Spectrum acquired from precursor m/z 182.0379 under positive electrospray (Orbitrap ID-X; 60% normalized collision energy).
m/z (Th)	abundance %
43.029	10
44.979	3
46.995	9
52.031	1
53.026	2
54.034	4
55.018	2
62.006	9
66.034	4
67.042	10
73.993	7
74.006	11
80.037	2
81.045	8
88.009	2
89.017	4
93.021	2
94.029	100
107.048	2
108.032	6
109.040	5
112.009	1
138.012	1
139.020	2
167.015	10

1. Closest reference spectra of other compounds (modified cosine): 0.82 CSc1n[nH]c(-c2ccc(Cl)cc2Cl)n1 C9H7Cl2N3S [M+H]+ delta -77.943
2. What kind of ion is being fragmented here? [M+H]+
3. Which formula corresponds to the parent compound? C7H7N3OS
4. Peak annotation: 167.015 C6H5N3OS+; 46.995 CH3S+
5. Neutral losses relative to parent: CH3 (a methyl radical) to 167.015
6. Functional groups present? thioether, furan
7. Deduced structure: CSc1n[nH]c(-c2ccco2)n1
8. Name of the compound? 5-(furan-2-yl)-3-methylsulfanyl-1H-1,2,4-triazole
